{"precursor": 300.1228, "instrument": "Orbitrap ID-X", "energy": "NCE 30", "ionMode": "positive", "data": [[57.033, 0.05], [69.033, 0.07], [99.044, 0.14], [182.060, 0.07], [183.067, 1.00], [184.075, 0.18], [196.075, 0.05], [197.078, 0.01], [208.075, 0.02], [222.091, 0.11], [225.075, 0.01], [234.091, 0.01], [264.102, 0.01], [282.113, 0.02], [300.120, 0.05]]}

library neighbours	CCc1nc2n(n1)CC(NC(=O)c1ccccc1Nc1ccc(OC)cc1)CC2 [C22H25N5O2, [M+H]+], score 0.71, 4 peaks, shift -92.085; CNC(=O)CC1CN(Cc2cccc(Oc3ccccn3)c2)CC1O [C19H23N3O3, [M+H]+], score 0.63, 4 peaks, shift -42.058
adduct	[M+H]+
candidate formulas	C17H17NO4 (-0.8 ppm), C12H26ClNOS2 (+3.6 ppm), C18H18FNS (+3.8 ppm), C10H14F5N5 (-4.7 ppm), C7H19Cl2N9 (+4.9 ppm); 19 CHNOPSFCl formulas within 5 ppm
formula	C17H17NO4
fragments	184.075 C12H10NO+, 183.067 C12H9NO+, 99.044 C5H7O2+
rdbe	10
smiles	OC1COCC(N2c3ccccc3Oc3ccccc32)C1O
